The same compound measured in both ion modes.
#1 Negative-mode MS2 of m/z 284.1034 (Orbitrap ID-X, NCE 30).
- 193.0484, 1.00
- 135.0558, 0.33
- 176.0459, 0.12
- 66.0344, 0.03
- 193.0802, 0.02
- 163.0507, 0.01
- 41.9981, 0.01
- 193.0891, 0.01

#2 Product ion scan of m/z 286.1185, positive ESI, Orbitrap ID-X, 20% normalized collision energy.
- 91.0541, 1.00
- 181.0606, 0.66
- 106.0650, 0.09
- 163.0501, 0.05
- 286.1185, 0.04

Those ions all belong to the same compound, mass 285.1107 from 284.1034 as [M-H]-; 285.1112 from 286.1185 as [M+H]+.
Identify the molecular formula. C15H15N3O3. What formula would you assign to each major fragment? from the [M-H]- precursor, 193.0484 C8H7N3O3-, 176.0459 C8H6N3O2-, 135.0558 C7H7N2O-. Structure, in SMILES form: O=C(NOCc1ccccc1)c1cnc(C2CC2)[nH]c1=O.
